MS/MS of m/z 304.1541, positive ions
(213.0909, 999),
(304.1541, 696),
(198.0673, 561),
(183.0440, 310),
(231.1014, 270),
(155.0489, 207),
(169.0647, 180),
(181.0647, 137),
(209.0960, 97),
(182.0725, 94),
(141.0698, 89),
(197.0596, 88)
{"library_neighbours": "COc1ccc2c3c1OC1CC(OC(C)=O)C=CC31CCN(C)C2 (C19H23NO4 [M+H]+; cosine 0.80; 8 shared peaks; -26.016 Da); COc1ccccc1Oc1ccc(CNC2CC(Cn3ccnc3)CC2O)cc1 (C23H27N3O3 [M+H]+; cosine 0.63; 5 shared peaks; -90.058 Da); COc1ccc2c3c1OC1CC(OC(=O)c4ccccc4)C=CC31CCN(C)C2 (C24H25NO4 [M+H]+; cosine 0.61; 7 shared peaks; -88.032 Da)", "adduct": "[M+H]+", "formula": "C17H21NO4", "fragments": "213.0909 C14H13O2+, 198.0673 C13H10O2+, 183.0440 C12H7O2+", "np_class": "Alkaloids / Tyrosine alkaloids", "groups": "alcohol, methoxy, benzene ring", "name": "Galanthamine N-Oxide", "smiles": "COc1ccc2c3c1OC1CC(O)C=CC31CC[N+](C)([O-])C2", "instrument": "Orbitrap ID-X, MSn scans merged into one pseudo-MS2", "collision_energy": "stepped or merged NCE 20/30/40/60"}
